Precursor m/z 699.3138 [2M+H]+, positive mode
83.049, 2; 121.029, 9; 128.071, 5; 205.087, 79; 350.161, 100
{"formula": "C18H23NO6", "smiles": "O=C(O)CC1CN(C(=O)c2cccc(OCC3CCCO3)c2)CCO1", "name": "2-(4-{3-[(oxolan-2-yl)methoxy]benzoyl}morpholin-2-yl)acetic acid", "instrument": "Bruker timsTOF Pro 2", "collision_energy": "stepped 20/40/60 eV", "ccs": "262.3"}
